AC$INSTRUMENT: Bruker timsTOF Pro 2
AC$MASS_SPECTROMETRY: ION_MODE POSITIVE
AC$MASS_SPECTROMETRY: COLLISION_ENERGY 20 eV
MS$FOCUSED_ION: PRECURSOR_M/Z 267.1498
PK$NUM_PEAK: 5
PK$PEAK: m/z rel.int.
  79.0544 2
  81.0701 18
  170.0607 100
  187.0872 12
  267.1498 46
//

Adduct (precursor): [M+H]+
Composition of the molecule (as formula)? C17H18N2O
Which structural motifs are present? amide, nitrile, benzene ring, pyrrolidine
Deduced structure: CC12CC(CN1C(=O)c1ccc(C3(C#N)CC3)cc1)C2
